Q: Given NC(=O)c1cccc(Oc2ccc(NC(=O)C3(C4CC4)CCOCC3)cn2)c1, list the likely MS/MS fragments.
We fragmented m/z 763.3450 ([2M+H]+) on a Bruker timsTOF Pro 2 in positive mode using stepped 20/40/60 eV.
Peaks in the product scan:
strong (30-100%): [382.177 [C21H24N3O4+]]
weak (0-5%): [230.093 [C12H12N3O2+] / 352.166 [C20H22N3O3+]]
Collision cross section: 267.5
